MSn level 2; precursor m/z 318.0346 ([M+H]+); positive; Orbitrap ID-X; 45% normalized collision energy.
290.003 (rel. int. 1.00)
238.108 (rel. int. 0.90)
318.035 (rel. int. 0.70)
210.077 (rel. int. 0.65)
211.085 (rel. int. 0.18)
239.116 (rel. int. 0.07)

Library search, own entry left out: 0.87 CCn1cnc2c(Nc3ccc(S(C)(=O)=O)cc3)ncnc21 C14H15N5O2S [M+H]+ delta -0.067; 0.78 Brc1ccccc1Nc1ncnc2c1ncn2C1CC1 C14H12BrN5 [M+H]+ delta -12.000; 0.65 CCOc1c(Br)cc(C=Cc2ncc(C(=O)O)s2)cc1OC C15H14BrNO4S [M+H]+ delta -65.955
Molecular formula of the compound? C13H12BrN5
Which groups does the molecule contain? aniline nitrogen; benzene ring; imidazole; pyrimidine; aryl bromide
Structure, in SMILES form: n1cnc(Nc2cccc(Br)c2)c2ncn(CC)c12
